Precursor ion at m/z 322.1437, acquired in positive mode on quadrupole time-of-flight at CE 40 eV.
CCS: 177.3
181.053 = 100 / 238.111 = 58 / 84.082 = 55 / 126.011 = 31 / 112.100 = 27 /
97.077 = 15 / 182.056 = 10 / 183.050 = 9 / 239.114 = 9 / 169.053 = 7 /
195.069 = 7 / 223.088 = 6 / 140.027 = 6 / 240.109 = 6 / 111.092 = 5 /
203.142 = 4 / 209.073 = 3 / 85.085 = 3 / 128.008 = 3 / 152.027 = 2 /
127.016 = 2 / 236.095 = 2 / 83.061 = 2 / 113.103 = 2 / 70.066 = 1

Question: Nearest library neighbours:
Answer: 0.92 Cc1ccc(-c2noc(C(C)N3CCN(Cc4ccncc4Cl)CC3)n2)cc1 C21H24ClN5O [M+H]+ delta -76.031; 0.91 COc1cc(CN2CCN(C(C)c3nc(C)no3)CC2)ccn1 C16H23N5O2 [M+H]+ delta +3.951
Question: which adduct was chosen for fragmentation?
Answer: [M+H]+
Question: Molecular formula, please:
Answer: C15H20ClN5O
Question: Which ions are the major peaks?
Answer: 238.111 C12H17ClN3+, 181.053 C9H10ClN2+, 126.011 C6H5ClN+, 112.100 C6H12N2+, 84.082 C5H10N+
Question: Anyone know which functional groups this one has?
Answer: tertiary amine, pyridine, piperazine, aryl chloride
Question: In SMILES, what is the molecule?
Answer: Cc1noc(C(C)N2CCN(Cc3ccncc3Cl)CC2)n1
Question: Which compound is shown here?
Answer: 1-[(3-chloropyridin-4-yl)methyl]-4-[1-(3-methyl-1,2,4-oxadiazol-5-yl)ethyl]piperazine
